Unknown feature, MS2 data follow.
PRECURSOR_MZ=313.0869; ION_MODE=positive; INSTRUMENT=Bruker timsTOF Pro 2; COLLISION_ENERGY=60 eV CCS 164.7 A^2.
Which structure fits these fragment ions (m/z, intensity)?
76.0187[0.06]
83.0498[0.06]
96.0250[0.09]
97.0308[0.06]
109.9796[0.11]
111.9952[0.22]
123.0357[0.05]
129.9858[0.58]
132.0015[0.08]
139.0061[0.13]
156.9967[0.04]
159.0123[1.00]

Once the [M+H]+ adduct is accounted for, M = 313.0869 - 1.0073 = 312.0796 Da.
Taking C13H14ClFN4O2 from the 65 candidates at 10 ppm (+2.2 ppm error, RDBE 8).
Formulas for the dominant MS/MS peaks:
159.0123 C6H5ClFN2+, loss of C7H10N2O2
139.0061 C6H4ClN2+, loss of C7H11FN2O2
132.0015 C5H4ClFN+, loss of C8H11N3O2
129.9858 C5H2ClFN+, loss of C8H13N3O2
111.9952 C5H3ClN+, loss of C8H12FN3O2
109.9796 C5HClN+, loss of C8H14FN3O2
96.0250 C5H3FN+, loss of C8H12ClN3O2
83.0498 C5H7O+, loss of C8H8ClFN4O
76.0187 C5H2N+, loss of C8H13ClFN3O2
Bond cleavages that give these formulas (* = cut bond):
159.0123 *CNc1ncc(Cl)cc1F
139.0061 *CNc1ncc(Cl)cc1*
132.0015 *c1ncc(Cl)cc1F
129.9858 *c1ncc(Cl)cc1F
The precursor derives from 5-chloro-3-fluoro-N-{[(2S,3S)-2-(3-methyl-1,2,4-oxadiazol-5-yl)oxolan-3-yl]methyl}pyridin-2-amine (C13H14ClFN4O2), SMILES C1(c2nc(C)no2)OCCC1CNc1ncc(Cl)cc1F.
